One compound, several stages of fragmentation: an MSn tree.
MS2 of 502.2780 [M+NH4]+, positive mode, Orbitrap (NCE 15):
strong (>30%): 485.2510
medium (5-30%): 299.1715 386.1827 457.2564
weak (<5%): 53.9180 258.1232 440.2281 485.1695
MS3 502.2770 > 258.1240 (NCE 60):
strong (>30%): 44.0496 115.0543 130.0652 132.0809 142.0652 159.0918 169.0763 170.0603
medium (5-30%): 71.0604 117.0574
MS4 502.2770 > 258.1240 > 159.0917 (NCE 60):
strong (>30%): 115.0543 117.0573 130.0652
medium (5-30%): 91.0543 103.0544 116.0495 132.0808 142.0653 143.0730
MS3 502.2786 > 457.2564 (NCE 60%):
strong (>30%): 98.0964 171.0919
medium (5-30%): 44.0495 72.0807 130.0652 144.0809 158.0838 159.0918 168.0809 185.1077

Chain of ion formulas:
C24H36N7O5+ -(CH3NO)-> C23H33N6O4+
formula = C24H32N6O5
class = Organic acids and derivatives > Carboxylic acids and derivatives > Amino acids, peptides, and analogues
smiles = CC1NC(=O)CNC(=O)C(C(C)C)NC(=O)C(C)NC(=O)C(Cc2c[nH]c3ccccc23)NC1=O
name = 9-(1H-indol-3-ylmethyl)-6,12-dimethyl-3-propan-2-yl-1,4,7,10,13-pentazacyclopentadecane-2,5,8,11,14-pentone
